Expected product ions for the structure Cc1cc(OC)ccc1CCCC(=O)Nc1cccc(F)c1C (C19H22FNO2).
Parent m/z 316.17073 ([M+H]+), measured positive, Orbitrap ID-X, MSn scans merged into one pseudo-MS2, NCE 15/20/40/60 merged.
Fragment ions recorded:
**S (30-100%)** 124.05555 [C7H7FN+] / 135.08033 [C9H11O+] / 152.05048 [C8H7FNO+] / 191.10657 [C12H15O2+] / 194.09752 [C11H13FNO+]
**M (5-30%)** 91.05413 [C7H7+] / 105.06978 [C8H9+] / 109.04467 [C7H6F+] / 149.09599 [C10H13O+] / 158.07250 [C11H10O+] / 173.09611 [C12H13O+] / 316.17074 [C19H23FNO2+]
